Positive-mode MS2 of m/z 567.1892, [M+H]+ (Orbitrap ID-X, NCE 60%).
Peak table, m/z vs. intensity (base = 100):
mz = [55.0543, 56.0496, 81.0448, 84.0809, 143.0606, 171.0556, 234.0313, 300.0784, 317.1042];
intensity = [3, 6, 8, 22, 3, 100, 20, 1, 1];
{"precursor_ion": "C27H26F3N8OS+", "fragments": "234.0313 C8H7F3N3S+, 171.0556 C10H7N2O+, 84.0809 C5H10N+, 81.0448 C4H5N2+, 56.0496 C3H6N+", "formula": "C27H25F3N8OS", "groups": "phenol, tertiary amine, aniline nitrogen, nitrile, benzene ring, indole, piperidine", "smiles": "N#Cc1cc2cc(CN3CCC(Nc4ncnc5sc(CC(F)(F)F)cc45)CC3)c(O)cc2n1Cc1cn[nH]c1"}
